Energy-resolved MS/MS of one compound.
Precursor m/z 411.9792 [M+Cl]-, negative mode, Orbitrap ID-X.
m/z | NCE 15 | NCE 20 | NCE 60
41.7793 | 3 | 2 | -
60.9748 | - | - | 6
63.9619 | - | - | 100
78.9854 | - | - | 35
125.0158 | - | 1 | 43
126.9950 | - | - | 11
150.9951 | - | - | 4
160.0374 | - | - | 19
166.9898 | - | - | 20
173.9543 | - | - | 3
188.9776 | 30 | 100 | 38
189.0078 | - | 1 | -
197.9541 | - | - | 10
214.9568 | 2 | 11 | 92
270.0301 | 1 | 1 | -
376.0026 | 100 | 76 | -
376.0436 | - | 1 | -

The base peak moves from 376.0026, C15H10ClF3NO3S-, at the lowest energy to 63.9619, O2S-, at the highest.
MolecularFormula: C15H11ClF3NO3S. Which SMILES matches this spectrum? O=C(CS(=O)(=O)c1ccc(Cl)cc1)Nc1ccc(C(F)(F)F)cc1.
